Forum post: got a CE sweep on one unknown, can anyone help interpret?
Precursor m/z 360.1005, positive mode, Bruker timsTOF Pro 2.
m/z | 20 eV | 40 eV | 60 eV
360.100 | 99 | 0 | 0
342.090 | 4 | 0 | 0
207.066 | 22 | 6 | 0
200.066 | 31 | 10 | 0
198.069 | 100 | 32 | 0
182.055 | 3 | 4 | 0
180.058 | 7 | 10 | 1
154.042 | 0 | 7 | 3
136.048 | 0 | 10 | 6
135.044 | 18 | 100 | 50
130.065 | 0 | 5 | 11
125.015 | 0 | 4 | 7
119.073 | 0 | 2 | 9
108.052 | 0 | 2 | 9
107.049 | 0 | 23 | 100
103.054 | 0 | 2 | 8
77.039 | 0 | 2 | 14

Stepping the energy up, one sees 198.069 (C10H13ClNO+) lose its lead to 107.049 (C7H7O+).
{"adduct": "[M+H]+", "fragments": "207.066 C11H11O4+, 198.069 C10H13ClNO+, 180.058 C10H11ClN+, 135.044 C8H7O2+, 130.065 C9H8N+, 107.049 C7H7O+, 77.039 C6H5+", "formula": "C19H18ClNO4", "smiles": "O=C(O)c1ccc(CC(=O)N2CCOC(c3cccc(Cl)c3)C2)cc1"}
